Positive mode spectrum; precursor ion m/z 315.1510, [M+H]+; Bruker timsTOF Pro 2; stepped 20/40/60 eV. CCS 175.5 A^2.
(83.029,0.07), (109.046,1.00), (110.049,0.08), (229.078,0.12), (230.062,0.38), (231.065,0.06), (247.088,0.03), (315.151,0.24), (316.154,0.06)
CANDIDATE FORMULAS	C10H21ClF2N6O (+1.2 ppm), C18H19FN2O2 (+2.1 ppm), C15H23ClF4 (+4.1 ppm), C12H24ClFN2O4 (+9.1 ppm); 38 CHNOPSFCl formulas within 10 ppm
FORMULA	C18H19FN2O2
DIAGNOSTIC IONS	109.046 = fluorobenzyl
RDBE	10
SMILES	O=C(NC1CCCC1)c1cccnc1OCc1ccccc1F
